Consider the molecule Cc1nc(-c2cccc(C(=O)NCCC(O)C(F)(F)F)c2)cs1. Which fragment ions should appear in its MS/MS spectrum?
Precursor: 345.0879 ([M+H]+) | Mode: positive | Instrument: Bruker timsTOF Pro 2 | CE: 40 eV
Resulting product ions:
{"mz": [174.0377, 202.0325, 176.0537, 133.0111], "abundance": [100, 80, 5, 3], "ion": ["C10H8NS+", "C11H8NOS+", "", ""]}
CCS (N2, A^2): 185.0
